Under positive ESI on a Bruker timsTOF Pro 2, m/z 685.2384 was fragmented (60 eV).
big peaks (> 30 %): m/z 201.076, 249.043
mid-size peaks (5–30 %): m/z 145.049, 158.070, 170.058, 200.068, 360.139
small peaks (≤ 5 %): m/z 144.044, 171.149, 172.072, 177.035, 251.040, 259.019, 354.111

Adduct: [2M+Na]+
Formula: C18H21NO3S
Fragments: 200.068 C10H11NNaO2+, 172.072 C9H11NNaO+, 170.058 C9H9NNaO+
Smiles: COc1ccccc1NC(=O)C(C)S(=O)Cc1cccc(C)c1
